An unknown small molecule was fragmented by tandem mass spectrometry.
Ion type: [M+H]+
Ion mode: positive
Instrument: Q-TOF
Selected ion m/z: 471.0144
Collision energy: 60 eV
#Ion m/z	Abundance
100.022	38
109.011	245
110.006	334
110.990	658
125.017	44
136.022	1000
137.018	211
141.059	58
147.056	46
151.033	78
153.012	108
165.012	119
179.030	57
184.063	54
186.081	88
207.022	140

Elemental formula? C20H15BrN4O3S
What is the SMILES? c1(Oc2ccc(NC(=O)CCc3nnc(-c4ccsc4)o3)cn2)cccc(Br)c1
